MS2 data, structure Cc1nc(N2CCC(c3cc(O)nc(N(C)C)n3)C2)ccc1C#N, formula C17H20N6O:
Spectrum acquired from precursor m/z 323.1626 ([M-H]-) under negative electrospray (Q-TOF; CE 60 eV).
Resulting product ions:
strong (>30%): 91.0300 [C5H3N2-] 131.0616 132.0566 135.0568 [C7H7N2O-] 178.0984
medium (5-30%): 65.9985 119.0252 [C6H3N2O-] 133.0425 [C7H5N2O-] 148.0648 149.0727 [C8H9N2O-] 160.0520 161.0590 162.0681 176.0822 182.0725
weak (<5%): 110.0723 [C5H8N3-]
Collision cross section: 200.8
